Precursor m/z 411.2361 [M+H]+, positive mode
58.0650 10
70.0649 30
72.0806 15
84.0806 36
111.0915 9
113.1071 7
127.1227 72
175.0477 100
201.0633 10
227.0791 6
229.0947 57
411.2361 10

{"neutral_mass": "410.2293", "formula": "C21H29F3N4O", "fragments": "229.0947 C11H12F3N2+, 201.0633 C9H8F3N2+, 175.0477 C7H6F3N2+, 127.1227 C7H15N2+, 84.0806 C5H10N+, 72.0806 C4H10N+, 70.0649 C4H8N+, 58.0650 C3H8N+", "diagnostic_ions": "84.0806 = tetrahydropyridinium (piperidine type)", "groups": "tertiary amine, pyridine, piperidine, piperazine, trifluoromethyl, alkyne", "smiles": "C1CC(OCC#CCN2CCN(CC)CC2)CCN1c1cc(C(F)(F)F)ccn1", "instrument": "Orbitrap ID-X", "collision_energy": "NCE 45"}
